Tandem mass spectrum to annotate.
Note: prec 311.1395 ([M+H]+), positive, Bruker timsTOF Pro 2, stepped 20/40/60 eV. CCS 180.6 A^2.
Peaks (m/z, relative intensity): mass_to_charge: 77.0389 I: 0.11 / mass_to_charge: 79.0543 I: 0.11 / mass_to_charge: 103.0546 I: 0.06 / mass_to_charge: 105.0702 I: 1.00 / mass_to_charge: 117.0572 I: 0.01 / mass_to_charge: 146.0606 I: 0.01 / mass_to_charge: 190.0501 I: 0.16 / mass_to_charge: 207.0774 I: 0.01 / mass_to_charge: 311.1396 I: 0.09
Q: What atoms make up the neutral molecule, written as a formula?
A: C18H18N2O3
Q: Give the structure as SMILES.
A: Cc1ccc(CNC(=O)c2ccc(N3CCOC3=O)cc2)cc1
